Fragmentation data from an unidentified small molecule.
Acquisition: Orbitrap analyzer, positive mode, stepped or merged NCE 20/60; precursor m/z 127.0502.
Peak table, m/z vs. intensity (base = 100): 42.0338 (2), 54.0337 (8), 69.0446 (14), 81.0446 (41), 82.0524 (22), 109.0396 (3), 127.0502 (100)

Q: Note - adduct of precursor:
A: [M+H]+
Q: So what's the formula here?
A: C5H6N2O2
Q: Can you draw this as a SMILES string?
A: O=C(O)Cn1ccnc1
Q: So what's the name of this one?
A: 1-Imidazoleacetic acid
